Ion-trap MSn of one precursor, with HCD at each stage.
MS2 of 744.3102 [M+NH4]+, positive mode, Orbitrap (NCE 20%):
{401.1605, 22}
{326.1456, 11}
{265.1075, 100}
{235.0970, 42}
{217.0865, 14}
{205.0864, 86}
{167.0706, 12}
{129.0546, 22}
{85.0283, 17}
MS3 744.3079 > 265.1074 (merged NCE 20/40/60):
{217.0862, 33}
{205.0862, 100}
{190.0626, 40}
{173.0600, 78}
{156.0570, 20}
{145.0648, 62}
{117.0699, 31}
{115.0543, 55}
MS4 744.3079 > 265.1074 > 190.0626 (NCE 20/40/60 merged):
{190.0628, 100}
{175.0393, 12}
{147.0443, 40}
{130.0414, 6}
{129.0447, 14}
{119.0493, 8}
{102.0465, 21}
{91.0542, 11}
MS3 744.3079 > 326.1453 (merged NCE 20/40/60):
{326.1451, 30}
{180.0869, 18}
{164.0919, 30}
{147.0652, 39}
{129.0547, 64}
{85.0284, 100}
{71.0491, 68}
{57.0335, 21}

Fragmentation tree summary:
C34H50NO17+ -(C20H33NO12)-> C14H17O5+ -(C3H7O2)-> C11H10O3+
1. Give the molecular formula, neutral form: C34H46O17
2. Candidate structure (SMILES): COc1cc(C2OCC3C(c4cc(OC)c(OC5OC(CO)C(O)C(O)C5OC5OC(C)C(O)C(O)C5O)c(OC)c4)OCC23)cc(OC)c1O
